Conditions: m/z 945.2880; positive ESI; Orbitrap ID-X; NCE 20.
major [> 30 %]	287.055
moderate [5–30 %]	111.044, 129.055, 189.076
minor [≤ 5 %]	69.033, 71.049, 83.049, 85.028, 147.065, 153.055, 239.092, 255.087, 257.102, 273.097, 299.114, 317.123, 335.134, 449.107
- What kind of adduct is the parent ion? [M+H]+
- Candidate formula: C41H52O25
- MS2 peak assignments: 189.076 C8H13O5+, 129.055 C6H9O3+, 111.044 C6H7O2+
- What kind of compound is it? Flavonoid glycosides
- What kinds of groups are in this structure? ester; phenol; alcohol; glycoside; benzene ring
- Identify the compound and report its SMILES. CC(=O)OC1C(C)OC(OC2C(Oc3c(-c4ccc(O)cc4)oc4cc(OC5OC(CO)C(O)C(O)C5O)cc(O)c4c3=O)OC(COC3OC(C)C(O)C(O)C3O)C(O)C2O)C(O)C1O
